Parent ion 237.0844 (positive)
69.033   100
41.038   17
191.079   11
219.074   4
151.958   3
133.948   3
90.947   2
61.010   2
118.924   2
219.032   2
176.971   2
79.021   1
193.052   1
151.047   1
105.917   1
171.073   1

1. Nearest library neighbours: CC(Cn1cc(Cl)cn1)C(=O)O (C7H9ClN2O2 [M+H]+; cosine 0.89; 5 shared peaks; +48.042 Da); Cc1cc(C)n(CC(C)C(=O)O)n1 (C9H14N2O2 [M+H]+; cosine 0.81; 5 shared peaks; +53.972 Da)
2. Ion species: [M+H]+
3. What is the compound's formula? C9H11F3N2O2
4. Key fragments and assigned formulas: 191.079 C8H10F3N2+; 69.033 C4H5O+; 41.038 C3H5+
5. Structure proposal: Cc1cc(C(F)(F)F)nn1CC(C)C(=O)O
6. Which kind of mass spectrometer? Orbitrap ID-X
7. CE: 30% (normalized)
